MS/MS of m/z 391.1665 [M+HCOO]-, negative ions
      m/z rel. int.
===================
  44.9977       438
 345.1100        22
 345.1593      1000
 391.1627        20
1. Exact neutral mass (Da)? 346.1681
2. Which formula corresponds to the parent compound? C22H22N2O2
3. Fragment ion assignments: 345.1593 C22H21N2O2-
4. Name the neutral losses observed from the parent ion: CH2O2 (formic acid from the adduct) to 345.1593
5. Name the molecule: PLpro inhibitor
6. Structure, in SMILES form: CC(=O)Nc1ccc(C)c(C(=O)NC(C)c2cccc3ccccc23)c1
7. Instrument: Orbitrap ID-X
8. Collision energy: NCE 15
